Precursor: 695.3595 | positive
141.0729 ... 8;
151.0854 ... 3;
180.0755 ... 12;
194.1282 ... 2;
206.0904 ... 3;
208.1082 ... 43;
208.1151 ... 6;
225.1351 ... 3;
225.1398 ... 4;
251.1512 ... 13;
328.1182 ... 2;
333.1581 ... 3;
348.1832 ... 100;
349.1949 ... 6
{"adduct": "[2M+H]+", "neutral_mass": "347.1758", "formula": "C17H22FN5O2", "rdbe": "9", "groups": "secondary amine; pyridine; pyrrolidine; pyrimidine; aryl fluoride", "smiles": "CC(NC1CCN(c2cc(=O)n(C)c(=O)n2C)C1)c1ccncc1F", "instrument": "Bruker timsTOF Pro 2", "collision_energy": "60 eV", "ccs": "247.8"}
